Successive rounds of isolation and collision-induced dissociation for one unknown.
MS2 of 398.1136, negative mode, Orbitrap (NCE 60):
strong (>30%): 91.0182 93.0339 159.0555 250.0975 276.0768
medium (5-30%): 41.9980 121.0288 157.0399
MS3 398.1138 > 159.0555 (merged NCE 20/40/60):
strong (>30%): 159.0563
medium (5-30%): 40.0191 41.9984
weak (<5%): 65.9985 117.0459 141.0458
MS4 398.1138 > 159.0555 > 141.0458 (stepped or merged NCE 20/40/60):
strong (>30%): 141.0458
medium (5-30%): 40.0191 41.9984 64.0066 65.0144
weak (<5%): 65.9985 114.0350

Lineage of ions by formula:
C23H16N3O4- -(C14H9NO3)-> C9H7N2O- -(H2O)-> C9H5N2-
- Which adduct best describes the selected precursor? [M-H]-
- Identify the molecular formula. C23H17N3O4
- Report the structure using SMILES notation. Cc1nc2ccccc2c(=O)n1-c1cccc(NC(=O)c2ccc3c(c2)OCO3)c1
